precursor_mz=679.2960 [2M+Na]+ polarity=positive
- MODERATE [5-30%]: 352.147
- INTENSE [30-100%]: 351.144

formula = C17H20N4O3
precursor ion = C34H40N8NaO6+
instrument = Bruker timsTOF Pro 2
collision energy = 20/40/60 eV combined
ccs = 261.6
